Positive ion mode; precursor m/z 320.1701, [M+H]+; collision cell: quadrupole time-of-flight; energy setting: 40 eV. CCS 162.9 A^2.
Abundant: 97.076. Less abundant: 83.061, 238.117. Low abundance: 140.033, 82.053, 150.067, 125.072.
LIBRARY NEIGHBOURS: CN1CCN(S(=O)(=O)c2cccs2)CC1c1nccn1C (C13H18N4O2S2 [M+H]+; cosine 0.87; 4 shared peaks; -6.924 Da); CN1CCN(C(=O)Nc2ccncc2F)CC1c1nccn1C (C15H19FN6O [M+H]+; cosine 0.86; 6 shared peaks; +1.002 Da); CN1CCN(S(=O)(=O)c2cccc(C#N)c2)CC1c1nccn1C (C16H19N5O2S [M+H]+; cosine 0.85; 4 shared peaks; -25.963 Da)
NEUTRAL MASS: 319.1620
CANDIDATE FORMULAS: C15H24ClF2N3 (+0.4 ppm), C14H25NO7 (-0.9 ppm), C13H20F3N5O (+2.6 ppm), C15H29NO2S2 (-3.6 ppm), C18H25NO2S (+7.0 ppm); 21 CHNOPSFCl formulas within 10 ppm
FORMULA: C13H20F3N5O
FRAGMENTS: 238.117 C9H15F3N3O+; 140.033 C4H5F3NO+; 97.076 C5H9N2+; 83.061 C4H7N2+
SMILES: CN(CC(F)(F)F)C(=O)N1CCN(C)C(c2nccn2C)C1
